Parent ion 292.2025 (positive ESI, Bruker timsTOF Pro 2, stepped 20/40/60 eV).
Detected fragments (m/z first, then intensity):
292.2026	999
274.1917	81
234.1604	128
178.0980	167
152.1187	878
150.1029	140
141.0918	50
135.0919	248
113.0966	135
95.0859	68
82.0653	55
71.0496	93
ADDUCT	[M+H]+
FORMULA	C16H25N3O2
SMILES	CCC1OCCCC1C(=O)N1CCC(c2ncc[nH]2)CC1
